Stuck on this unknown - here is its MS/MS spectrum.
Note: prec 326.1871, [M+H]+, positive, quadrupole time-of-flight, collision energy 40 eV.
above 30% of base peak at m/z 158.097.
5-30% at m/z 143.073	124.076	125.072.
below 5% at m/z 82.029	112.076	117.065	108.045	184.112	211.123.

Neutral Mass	325.1790
Precursor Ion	C19H24N3O2+
Fragments	158.097 C11H12N+; 143.073 C10H9N+; 125.072 C6H9N2O+; 124.076 C7H10NO+; 82.029 C4H4NO+
Formula	C19H23N3O2
Rdbe	10
Groups	amide; benzene ring; indole
Smiles	c1(C(C)C(=O)NCc2cnc(CCC)o2)cn(C)c2ccccc12
